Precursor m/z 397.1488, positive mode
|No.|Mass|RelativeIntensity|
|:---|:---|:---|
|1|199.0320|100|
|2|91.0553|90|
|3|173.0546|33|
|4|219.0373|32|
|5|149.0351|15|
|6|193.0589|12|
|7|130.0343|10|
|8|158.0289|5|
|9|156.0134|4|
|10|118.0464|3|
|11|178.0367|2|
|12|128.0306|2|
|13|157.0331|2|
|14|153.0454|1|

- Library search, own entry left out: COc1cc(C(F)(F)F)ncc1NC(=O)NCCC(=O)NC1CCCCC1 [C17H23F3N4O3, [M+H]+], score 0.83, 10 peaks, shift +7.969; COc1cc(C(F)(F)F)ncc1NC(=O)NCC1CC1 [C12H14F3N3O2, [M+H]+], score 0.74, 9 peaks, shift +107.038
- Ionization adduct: [M+H]+
- Formula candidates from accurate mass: C18H19F3N4O3 (+1.5 ppm), C11H26ClFN4O8 (-2.0 ppm), C16H16N10O3 (+2.1 ppm), C11H22FN8O5P (-4.9 ppm); 144 CHNOPSFCl formulas within 10 ppm
- Candidate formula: C18H19F3N4O3
- Annotated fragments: 219.0373 C8H6F3N2O2+; 193.0589 C7H8F3N2O+; 158.0289 C6H4F2N2O+; 156.0134 C6H2F2N2O+; 149.0351 C7H5N2O2+
- Identify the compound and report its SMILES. COc1cc(C(F)(F)F)ncc1NC(=O)NCCC(=O)NCc1ccccc1
- MS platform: Bruker timsTOF Pro 2
- Energy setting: 60 eV
- CCS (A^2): 252.6
